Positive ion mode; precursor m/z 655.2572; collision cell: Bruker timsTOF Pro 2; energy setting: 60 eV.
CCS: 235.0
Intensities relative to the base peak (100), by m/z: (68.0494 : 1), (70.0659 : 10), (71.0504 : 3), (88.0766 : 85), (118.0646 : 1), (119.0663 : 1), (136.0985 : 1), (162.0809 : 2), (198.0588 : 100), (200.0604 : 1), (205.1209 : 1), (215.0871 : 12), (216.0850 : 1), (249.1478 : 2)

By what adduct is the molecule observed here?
[2M+H]+
Molecular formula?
C14H21N3O4S
Which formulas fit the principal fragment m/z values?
198.0588 C9H12NO2S+; 88.0766 C4H10NO+; 70.0659 C4H8N+
Can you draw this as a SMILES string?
CN(c1cccc(CNC(=O)NC2CC(O)C2)c1)S(C)(=O)=O
